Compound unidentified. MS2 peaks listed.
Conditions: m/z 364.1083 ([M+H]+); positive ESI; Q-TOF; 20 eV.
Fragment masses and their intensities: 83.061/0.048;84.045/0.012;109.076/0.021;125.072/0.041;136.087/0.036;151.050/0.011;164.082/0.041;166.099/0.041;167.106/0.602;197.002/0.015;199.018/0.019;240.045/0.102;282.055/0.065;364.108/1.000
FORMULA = C15H17N5O4S
SMILES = Cc1noc2ncc(S(=O)(=O)N3CCOC(c4cnn(C)c4)C3)cc12
NAME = 2-(1-methyl-1H-pyrazol-4-yl)-4-({3-methyl-[1,2]oxazolo[5,4-b]pyridin-5-yl}sulfonyl)morpholine
